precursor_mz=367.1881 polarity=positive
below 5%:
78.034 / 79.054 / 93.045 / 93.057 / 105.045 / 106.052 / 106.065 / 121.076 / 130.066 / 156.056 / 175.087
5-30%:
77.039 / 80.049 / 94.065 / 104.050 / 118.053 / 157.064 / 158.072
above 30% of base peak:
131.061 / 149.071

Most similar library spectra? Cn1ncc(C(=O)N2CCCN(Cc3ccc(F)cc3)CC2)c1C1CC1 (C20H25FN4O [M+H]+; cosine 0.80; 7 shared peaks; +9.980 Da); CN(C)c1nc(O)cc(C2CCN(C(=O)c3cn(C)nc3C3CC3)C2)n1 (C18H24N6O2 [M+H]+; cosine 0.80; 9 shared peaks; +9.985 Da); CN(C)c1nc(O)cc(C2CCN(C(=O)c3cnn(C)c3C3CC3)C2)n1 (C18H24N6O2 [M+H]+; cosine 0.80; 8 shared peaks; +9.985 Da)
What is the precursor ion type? [M+H]+
Monoisotopic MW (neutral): 366.1804
Candidate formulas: C19H22N6O2 (+1.1 ppm), C16H23FN6O3 (-2.0 ppm), C15H30N2O6S (-4.5 ppm), C14H20F2N10 (-8.8 ppm), C11H23FN8O5 (+9.0 ppm); 62 CHNOPSFCl formulas within 10 ppm
Which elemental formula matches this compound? C19H22N6O2
Main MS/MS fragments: 158.072 C9H8N3+, 149.071 C8H9N2O+, 131.061 C8H7N2+, 118.053 C7H6N2+, 104.050 C7H6N+, 94.065 C6H8N+, 80.049 C5H6N+, 77.039 C6H5+
Identify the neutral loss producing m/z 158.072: C10H15N3O2
Identify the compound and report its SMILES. CC1Cc2c(nn(C)c2C(=O)NCc2cccnc2-n2cccn2)C(C)O1
MS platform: Bruker timsTOF Pro 2
Collision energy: 60 eV
Collision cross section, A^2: 192.0
